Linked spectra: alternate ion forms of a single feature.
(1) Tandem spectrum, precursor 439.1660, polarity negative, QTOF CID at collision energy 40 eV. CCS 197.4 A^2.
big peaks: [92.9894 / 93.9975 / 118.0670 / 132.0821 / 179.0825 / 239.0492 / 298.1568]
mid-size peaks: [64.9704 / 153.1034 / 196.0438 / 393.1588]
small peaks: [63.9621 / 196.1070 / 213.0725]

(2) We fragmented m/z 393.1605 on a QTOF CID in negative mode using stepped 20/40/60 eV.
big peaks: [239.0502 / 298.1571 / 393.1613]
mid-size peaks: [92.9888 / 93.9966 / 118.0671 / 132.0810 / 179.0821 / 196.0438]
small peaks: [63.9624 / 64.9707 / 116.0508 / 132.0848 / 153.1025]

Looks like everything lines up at 394.1678 from 439.1660 as [M+HCOO]-, 394.1678 from 393.1605 as [M-H]- neutral.
Formula	C18H26N4O4S
Fragments	from the [M-H]- precursor, 298.1571 C17H20N3O2-, 179.0821 C9H11N2O2-, 118.0671 C8H8N-, 93.9966 CH4NO2S-, 92.9888 CH3NO2S-
Smiles	CNS(=O)(=O)Cc1ccc(CNC(=O)N2CCCC3C(=O)N(C)CC32)cc1
